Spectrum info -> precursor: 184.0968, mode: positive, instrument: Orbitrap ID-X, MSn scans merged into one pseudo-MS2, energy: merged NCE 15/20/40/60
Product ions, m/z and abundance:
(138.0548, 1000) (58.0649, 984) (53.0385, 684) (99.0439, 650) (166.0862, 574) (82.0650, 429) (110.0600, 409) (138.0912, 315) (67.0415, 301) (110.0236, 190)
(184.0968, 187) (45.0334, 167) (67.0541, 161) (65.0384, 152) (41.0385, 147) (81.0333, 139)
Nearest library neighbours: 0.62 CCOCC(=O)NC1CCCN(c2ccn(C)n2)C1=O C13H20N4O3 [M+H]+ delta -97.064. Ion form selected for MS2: [M+H]+. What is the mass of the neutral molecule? 183.0895. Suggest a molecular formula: C9H13NO3. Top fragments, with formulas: 166.0862 C9H12NO2+; 138.0548 C7H8NO2+; 99.0439 C5H7O2+; 58.0649 C3H8N+; 53.0385 C4H5+. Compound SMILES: O=C(O)C1(C(=O)NC2CC2)CCC1.
